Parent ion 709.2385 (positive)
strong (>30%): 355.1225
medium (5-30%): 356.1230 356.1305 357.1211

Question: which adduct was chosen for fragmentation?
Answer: [2M+H]+
Question: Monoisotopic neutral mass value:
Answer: 354.1146
Question: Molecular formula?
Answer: C17H20ClFN2O3
Question: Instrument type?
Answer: Bruker timsTOF Pro 2
Question: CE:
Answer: 20 eV
Question: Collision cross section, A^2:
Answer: 260.4
